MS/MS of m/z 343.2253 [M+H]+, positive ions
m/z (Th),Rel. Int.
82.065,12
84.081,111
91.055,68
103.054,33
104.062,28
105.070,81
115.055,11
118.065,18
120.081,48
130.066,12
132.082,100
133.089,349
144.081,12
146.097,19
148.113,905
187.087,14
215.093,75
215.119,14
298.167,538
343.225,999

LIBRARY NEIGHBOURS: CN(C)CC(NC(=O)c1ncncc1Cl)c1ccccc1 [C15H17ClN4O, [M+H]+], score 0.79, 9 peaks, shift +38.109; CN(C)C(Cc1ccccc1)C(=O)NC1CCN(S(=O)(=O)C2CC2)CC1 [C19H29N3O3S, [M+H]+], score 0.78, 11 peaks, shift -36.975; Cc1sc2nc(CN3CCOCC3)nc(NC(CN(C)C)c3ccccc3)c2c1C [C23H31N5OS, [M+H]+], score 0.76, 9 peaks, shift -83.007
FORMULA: C18H26N6O
FRAGMENTS: 298.167 C16H20N5O+, 148.113 C10H14N+, 133.089 C9H11N+, 132.082 C9H10N+, 84.081 C5H10N+
DIAGNOSTIC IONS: 91.055 = benzyl/tropylium, 84.081 = tetrahydropyridinium (piperidine type)
SMILES: CN(C)CC(NC(=O)c1cn(C2CCNCC2)nn1)c1ccccc1
INSTRUMENT: Bruker timsTOF Pro 2
COLLISION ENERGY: 20/40/60 eV combined
CCS: 194.9
